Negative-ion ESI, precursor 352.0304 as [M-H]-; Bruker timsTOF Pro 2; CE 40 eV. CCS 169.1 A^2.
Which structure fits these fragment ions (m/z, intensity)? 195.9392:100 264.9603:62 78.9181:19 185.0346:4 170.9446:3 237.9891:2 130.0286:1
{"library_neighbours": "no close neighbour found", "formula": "C14H16BrN3O3", "fragments": "264.9603 C10H6BrN2O2-, 195.9392 C7H3BrNO-, 78.9181 Br-", "groups": "amide; alcohol; benzene ring; piperidine; aryl bromide", "smiles": "NC(=O)CC1(O)CCCN(c2noc3ccc(Br)cc23)C1", "name": "2-[1-(5-bromo-1,2-benzoxazol-3-yl)-3-hydroxypiperidin-3-yl]acetamide"}
